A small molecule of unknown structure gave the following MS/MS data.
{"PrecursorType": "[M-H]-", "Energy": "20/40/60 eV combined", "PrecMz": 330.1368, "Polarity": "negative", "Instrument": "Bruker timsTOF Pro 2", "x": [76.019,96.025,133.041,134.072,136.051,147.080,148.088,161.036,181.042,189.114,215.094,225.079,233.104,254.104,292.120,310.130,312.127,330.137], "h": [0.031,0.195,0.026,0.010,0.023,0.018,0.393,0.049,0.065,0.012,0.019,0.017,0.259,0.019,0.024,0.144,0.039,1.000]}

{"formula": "C16H18FN5O2", "smiles": "O=C(NCC1CCC(c2nc(C3CC3)n[nH]2)O1)c1ccncc1F"}
